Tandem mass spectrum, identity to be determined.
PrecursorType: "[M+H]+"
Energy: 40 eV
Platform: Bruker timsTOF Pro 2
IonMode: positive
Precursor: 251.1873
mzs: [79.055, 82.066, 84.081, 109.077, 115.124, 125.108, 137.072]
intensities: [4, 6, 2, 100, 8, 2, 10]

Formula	C13H22N4O
Smiles	CCN1CCN(C(=O)Cn2nc(C)cc2C)CC1
